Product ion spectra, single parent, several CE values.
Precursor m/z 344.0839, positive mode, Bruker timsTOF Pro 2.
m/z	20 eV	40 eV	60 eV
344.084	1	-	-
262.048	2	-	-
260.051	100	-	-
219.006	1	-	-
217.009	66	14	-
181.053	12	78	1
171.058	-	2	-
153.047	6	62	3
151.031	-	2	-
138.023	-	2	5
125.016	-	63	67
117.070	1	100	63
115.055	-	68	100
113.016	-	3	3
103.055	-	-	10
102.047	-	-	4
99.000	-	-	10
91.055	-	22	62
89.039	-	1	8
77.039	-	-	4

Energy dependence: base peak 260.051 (C11H15ClNO2S+) at low CE -> 115.055 (C9H7+) at high CE.
ADDUCT	[M+H]+
FORMULA	C14H18ClN3O3S
SMILES	Cc1nc(CN(C)S(=O)(=O)c2cc(C(C)C)ccc2Cl)no1
NAME	2-chloro-N-methyl-N-[(5-methyl-1,2,4-oxadiazol-3-yl)methyl]-5-(propan-2-yl)benzene-1-sulfonamide
